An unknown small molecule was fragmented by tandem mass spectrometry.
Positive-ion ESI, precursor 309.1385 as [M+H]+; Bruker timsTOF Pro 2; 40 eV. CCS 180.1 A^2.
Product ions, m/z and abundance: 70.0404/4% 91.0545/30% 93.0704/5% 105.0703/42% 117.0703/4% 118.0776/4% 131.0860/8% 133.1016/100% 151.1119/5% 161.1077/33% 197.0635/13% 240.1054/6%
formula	C14H20N4O2S
smiles	CC(C)(C)c1ccc(S(=O)(=O)NCCn2cnnc2)cc1
